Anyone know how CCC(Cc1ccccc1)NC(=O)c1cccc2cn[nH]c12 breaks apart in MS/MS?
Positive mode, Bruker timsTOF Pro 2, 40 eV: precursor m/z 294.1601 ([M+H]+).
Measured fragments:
TALL (> 30 %): 145.040 [C8H5N2O+] | MEDIUM (5–30 %): 90.035, 91.055 [C7H7+], 117.046 [C7H5N2+] | SHORT (≤ 5 %): 144.057 [C8H6N3+]
CCS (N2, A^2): 168.2
